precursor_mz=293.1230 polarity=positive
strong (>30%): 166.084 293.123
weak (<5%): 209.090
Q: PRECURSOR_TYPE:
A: [M+H]+
Q: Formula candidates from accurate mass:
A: C11H15F3N4O2 (+3.5 ppm), C13H16N4O4 (-4.9 ppm), C16H18ClFN2 (+5.0 ppm), C10H17FN4O5 (-8.8 ppm), C14H12N8 (-9.5 ppm); 26 CHNOPSFCl formulas within 10 ppm
Q: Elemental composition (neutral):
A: C11H15F3N4O2
Q: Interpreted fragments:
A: 209.090 C8H12F3N2O+; 166.084 C7H11F3N+
Q: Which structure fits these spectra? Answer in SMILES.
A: Cc1nc(C(=O)NC2CCC(C(F)(F)F)N(C)C2)no1
Q: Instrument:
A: Bruker timsTOF Pro 2
Q: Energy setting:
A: 20 eV
